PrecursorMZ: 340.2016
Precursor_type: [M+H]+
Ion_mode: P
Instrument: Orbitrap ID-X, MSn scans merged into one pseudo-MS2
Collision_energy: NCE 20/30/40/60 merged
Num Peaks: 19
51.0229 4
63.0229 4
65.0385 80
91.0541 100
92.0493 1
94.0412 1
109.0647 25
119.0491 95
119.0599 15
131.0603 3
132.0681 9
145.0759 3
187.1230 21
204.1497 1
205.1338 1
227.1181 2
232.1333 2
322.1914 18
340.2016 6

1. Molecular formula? C20H25N3O2
2. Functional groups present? amide, aniline nitrogen, benzene ring
3. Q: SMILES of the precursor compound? Cc1ccc(C(=O)NCCCCCC(=O)Nc2ccccc2N)cc1
